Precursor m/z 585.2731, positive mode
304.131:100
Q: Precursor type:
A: [2M+Na]+
Q: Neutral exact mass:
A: 281.1416
Q: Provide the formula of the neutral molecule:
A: C18H19NO2
Q: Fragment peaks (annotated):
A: 304.131 C18H19NNaO2+
Q: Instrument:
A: Bruker timsTOF Pro 2
Q: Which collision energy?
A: 20 eV
Q: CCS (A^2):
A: 252.3
